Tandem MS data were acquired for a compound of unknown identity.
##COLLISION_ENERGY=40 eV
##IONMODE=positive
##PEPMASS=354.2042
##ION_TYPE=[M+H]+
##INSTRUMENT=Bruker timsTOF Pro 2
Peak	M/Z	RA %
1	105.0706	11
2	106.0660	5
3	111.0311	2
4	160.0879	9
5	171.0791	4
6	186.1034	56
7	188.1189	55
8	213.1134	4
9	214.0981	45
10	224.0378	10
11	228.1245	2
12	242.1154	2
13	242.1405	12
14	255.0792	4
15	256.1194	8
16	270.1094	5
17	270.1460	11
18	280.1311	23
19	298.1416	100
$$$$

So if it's [M+H]+, the molecule itself is 354.2042 - 1.0073 = 353.1969 Da.
10 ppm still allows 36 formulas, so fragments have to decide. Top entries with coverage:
C20H26F3NO +0.8 ppm, 88%
C18H23N7O +1.5 ppm, 96%
C16H33FNO2PS +4.4 ppm, 88%
C22H27NO3 -6.1 ppm, 85%
C18H28FN3OS +9.1 ppm, 83%
m/z 111.0311 fits C18H23N7O (as C3H3N4O+) and rules out C20H26F3NO.
Top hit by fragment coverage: C18H23N7O [+1.5 ppm, RDBE 11]
Main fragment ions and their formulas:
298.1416 C14H16N7O+, loss of butene (C4H8)
280.1311 C14H14N7+, loss of C4H10O
270.1460 C13H16N7+, loss of C5H8O
270.1094 C12H12N7O+, loss of C6H12
214.0981 C12H12N3O+, loss of C6H12N4
213.1134 C12H13N4+, loss of C6H11N3O
188.1189 C11H14N3+, loss of C7H10N4O
186.1034 C11H12N3+, loss of C7H12N4O
160.0879 C9H10N3+, loss of C9H14N4O
Product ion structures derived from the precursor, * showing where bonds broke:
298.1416 *n1ncnc1NC(=O)c1cc(C2CC2)nc2c1c(C)nn2C
214.0981 *C(=O)c1cc(C2CC2)nc2c1c(C)nn2C
188.1189 *c1cc(C2CC2)nc2c1c(C)nn2C
186.1034 *c1cc(C2CC2)nc2c1c(C)nn2C
The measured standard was N-(1-tert-butyl-1H-1,2,4-triazol-5-yl)-6-cyclopropyl-1,3-dimethyl-1H-pyrazolo[3,4-b]pyridine-4-carboxamide (C18H23N7O), SMILES C1(c2cc(C(=O)Nc3ncnn3C(C)(C)C)c3c(C)nn(C)c3n2)CC1.
